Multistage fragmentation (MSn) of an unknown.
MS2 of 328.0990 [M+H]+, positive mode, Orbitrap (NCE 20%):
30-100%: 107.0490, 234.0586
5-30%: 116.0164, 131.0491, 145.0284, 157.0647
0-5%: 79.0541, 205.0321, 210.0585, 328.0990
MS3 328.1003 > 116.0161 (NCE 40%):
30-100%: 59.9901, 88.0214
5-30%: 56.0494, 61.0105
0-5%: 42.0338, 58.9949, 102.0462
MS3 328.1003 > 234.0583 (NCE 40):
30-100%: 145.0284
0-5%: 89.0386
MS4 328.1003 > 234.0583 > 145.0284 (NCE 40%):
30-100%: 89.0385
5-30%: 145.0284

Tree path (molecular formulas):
C18H18NO3S+ -(C14H12O2)-> C4H6NOS+
C18H18NO3S+ -(C6H6O)-> C12H12NO2S+ -(C3H7NS)-> C9H5O2+
{"formula": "C18H17NO3S", "smiles": "O=C(c1cc2ccccc2o1)N1CCSC(c2ccco2)CC1"}
